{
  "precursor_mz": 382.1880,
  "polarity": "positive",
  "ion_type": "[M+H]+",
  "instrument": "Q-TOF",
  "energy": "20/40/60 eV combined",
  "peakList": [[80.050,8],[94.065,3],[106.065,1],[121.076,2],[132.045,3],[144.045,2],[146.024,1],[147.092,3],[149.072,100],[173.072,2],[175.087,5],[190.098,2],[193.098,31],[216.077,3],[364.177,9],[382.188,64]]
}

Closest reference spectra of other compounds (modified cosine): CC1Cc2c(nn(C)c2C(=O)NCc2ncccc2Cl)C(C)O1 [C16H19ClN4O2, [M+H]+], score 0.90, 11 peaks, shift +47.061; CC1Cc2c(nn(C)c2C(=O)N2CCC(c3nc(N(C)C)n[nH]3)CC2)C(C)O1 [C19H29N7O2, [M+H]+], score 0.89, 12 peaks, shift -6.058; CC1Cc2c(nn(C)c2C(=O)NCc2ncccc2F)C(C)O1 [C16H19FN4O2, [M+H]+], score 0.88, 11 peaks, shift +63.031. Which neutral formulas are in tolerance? C20H23N5O3 (+1.7 ppm), C15H32ClN5S2 (+5.1 ppm), C18H33Cl2NO3 (-7.9 ppm), C17H25ClFN7 (-9.6 ppm); 60 CHNOPSFCl formulas within 10 ppm. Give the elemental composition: C20H23N5O3. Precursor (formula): C20H24N5O3+. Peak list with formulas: 364.177 C20H22N5O2+, 216.077 C11H10N3O2+, 193.098 C10H13N2O2+, 175.087 C10H11N2O+, 149.072 C8H9N2O+. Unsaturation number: 12. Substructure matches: amide, benzene ring, pyrazole, pyrimidine. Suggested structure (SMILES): n1(C)nc2c(c1C(=O)NCc1nc3ccccc3c(=O)n1C)CC(C)OC2C.
